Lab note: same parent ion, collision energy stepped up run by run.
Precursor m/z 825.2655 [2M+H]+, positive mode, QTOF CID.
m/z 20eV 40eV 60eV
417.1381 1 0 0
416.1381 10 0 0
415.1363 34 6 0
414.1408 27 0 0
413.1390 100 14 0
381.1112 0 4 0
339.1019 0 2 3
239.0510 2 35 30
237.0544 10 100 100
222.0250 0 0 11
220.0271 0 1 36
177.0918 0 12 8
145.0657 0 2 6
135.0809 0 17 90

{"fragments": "220.0271 C10H7ClN3O+; 177.0918 C11H13O2+; 135.0809 C9H11O+", "formula": "C21H21ClN4O3", "smiles": "COC(=O)CC(NC(=O)c1nc(C)n(-c2ccc(Cl)cc2)n1)c1ccc(C)cc1", "name": "methyl 3-{[1-(4-chlorophenyl)-5-methyl-1H-1,2,4-triazol-3-yl]formamido}-3-(4-methylphenyl)propanoate"}
